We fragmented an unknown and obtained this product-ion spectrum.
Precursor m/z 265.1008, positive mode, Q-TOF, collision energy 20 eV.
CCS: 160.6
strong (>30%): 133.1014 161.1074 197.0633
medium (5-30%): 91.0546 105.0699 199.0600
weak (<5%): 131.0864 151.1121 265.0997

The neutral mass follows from [M+H]+ as 265.1008 - 1.0073 = 264.0935 Da.
For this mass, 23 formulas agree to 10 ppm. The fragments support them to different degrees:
C13H16N2O2S +1.0 ppm, 97%
C10H17FN2O3S -3.3 ppm, 83%
C8H11F3N6O -4.2 ppm, 58%
C11H21O3PS -5.2 ppm, 82%
C5H12F4N6O2 -8.6 ppm, 58%
Fragments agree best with C13H16N2O2S, which has 7 rings plus double bonds and a +1.0 ppm error.
Sub-formulas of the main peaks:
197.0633 C10H13O2S+, loss of C3H4N2
133.1014 C10H13+, loss of C3H4N2O2S
Pretty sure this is CC(C)(C)c1ccc(S(=O)(=O)n2cccn2)cc1 - formula checks out as C13H16N2O2S.
